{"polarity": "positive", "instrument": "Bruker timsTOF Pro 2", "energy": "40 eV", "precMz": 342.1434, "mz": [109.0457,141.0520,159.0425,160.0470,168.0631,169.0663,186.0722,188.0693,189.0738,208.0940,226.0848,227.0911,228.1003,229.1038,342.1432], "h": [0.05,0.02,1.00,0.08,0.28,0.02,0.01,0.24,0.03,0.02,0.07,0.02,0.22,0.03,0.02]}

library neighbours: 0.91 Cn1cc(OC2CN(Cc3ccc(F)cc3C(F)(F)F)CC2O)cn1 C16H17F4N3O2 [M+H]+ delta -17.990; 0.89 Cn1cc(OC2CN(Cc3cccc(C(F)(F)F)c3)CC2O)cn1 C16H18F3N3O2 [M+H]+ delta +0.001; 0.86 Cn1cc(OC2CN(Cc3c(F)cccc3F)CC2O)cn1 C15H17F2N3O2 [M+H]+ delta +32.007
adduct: [M+H]+
neutral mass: 341.1351
candidate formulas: C16H18F3N3O2 (+3.0 ppm), C18H25ClFNS (-5.6 ppm), C11H25ClN5O3P (-6.5 ppm), C16H24NO5P (-9.0 ppm); 55 CHNOPSFCl formulas within 10 ppm
formula: C16H18F3N3O2
precursor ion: C16H19F3N3O2+
smiles: Cn1cc(OC2CN(Cc3ccccc3C(F)(F)F)CC2O)cn1
